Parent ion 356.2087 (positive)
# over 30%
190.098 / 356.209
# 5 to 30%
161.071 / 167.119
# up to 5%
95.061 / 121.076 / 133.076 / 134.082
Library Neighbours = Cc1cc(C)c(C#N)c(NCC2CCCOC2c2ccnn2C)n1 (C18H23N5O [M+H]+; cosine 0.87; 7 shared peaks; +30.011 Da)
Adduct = [M+H]+
Formula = C19H25N5O2
Groups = lactam, pyridine, pyrazole
Smiles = c1(N2CCCC2=O)ccc(NCC2CCCOC2c2ccnn2C)nc1
Instrument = Bruker timsTOF Pro 2
Collision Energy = 20/40/60 eV combined
Ccs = 176.8
